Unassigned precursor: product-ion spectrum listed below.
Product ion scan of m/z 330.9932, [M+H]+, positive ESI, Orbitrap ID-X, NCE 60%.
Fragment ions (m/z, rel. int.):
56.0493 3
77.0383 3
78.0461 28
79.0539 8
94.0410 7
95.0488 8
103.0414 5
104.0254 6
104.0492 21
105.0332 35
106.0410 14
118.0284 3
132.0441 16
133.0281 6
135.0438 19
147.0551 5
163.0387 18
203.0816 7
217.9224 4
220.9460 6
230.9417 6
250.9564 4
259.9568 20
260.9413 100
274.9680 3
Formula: C11H11IN2O2
Smiles: CCc1nnc(-c2ccc(OC)c(I)c2)o1
